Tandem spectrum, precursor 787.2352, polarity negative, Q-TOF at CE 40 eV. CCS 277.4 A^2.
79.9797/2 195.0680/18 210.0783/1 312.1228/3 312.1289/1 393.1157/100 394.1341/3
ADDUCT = [2M-H]-
FORMULA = C19H18N6O2S
FRAGMENTS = 195.0680 C11H7N4-
RDBE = 14
SMILES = Cc1cc(S(N)(=O)=O)ccc1CNc1ccc2nnc(-c3ccccc3)n2n1
